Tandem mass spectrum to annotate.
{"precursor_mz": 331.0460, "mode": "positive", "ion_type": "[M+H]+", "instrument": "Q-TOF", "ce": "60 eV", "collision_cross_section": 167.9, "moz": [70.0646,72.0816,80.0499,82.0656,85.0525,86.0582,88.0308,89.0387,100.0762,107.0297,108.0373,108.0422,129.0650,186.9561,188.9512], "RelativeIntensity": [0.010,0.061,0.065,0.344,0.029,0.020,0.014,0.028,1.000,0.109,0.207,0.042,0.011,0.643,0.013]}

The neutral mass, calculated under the [M+H]+ assumption, is 331.0460 - 1.0073 = 330.0387 Da.
Allowing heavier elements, C13H16BrFN2O2 fits at +2.4 ppm (RDBE 6).
Going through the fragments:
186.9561 C7H5BrF+, loss of C6H12N2O2
108.0373 C7H5F+, loss of C6H12BrN2O2
107.0297 C7H4F+, loss of C6H13BrN2O2
100.0762 C5H10NO+, loss of C8H7BrFNO
82.0656 C5H8N+, loss of C8H9BrFNO2
80.0499 C5H6N+, loss of C8H11BrFNO2
72.0816 C4H10N+, loss of C9H7BrFNO2
Observed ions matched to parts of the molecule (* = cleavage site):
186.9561 *Cc1ccc(F)cc1Br
108.0373 *Cc1ccc(F)cc1*
107.0297 *Cc1ccc(F)cc1*
100.0762 *C1NCCOC1C
Hence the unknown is CC1OCCNC1C(=O)NCc1ccc(F)cc1Br, corresponding to C13H16BrFN2O2.
